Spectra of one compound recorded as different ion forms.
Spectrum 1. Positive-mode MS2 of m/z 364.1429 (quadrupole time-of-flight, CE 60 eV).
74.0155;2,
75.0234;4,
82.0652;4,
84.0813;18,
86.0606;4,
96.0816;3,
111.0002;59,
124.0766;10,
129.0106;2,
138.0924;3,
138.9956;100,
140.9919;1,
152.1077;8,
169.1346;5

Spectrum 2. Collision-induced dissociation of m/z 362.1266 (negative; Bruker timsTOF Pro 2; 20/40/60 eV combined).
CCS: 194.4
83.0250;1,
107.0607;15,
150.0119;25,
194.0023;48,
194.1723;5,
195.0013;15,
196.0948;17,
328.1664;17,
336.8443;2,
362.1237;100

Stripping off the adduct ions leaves 363.1356 from 364.1429 as [M+H]+; 363.1339 from 362.1266 as [M-H]-.
Formula	C18H22ClN3O3
Fragments	from the [M-H]- precursor, 194.0023 C9H5ClNO2-, 150.0119 C8H5ClN-, 107.0607 C6H7N2-
Smiles	O=C(NCC(=O)N1CCC(N2CCCC2=O)CC1)c1cccc(Cl)c1
Name	3-chloro-N-{2-oxo-2-[4-(2-oxopyrrolidin-1-yl)piperidin-1-yl]ethyl}benzamide
